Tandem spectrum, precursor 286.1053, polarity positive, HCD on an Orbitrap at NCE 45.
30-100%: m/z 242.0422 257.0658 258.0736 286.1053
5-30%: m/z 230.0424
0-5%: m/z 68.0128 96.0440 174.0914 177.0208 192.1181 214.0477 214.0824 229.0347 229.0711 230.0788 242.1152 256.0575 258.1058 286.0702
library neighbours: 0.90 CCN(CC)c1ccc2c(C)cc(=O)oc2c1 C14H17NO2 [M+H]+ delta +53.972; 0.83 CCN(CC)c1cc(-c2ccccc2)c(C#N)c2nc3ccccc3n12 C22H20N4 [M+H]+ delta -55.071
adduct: [M+Na]+
candidate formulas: C14H17NO4 (+1.2 ppm), C7H17N7O2S (-1.4 ppm), C7H14F5N5 (-3.3 ppm), C15H13N5 (-3.9 ppm), C9H18ClN5O2 (+4.5 ppm); 7 CHNOPSFCl formulas within 5 ppm
formula: C14H17NO4
precursor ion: C14H17NNaO4+
smiles: CC(C)(C)OC(=O)N1Cc2ccccc2C1C(=O)O
